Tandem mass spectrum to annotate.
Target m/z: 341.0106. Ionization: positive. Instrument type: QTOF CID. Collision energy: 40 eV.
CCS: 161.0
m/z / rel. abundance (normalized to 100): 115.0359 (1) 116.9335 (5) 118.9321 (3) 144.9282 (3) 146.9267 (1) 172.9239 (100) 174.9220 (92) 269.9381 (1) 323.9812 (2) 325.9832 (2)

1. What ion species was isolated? [M+H]+
2. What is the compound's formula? C11H12BrF3N2O2
3. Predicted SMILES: NC1CCC(C(F)(F)F)N(C(=O)c2ccc(Br)o2)C1
